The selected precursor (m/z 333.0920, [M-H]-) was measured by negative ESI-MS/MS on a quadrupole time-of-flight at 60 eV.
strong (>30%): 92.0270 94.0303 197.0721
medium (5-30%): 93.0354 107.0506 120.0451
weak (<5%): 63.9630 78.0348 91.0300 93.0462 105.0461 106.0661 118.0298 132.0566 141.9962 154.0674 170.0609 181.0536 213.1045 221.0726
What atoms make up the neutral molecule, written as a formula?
C16H18N2O4S
Report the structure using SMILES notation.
COc1cccc(CNC(=O)C(C)S(=O)(=O)c2ccccn2)c1
